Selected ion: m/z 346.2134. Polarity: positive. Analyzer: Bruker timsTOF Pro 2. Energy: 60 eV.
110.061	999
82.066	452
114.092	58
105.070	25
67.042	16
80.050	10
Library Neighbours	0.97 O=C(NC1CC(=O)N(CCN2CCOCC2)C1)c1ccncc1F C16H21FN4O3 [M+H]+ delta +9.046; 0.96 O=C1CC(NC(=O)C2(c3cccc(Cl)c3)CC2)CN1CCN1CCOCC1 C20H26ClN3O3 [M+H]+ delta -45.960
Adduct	[M+H]+
Neutral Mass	345.2052
Formula	C19H27N3O3
Smiles	Cc1ccccc1CC(=O)NC1CC(=O)N(CCN2CCOCC2)C1
Name	2-(2-methylphenyl)-N-{1-[2-(morpholin-4-yl)ethyl]-5-oxopyrrolidin-3-yl}acetamide
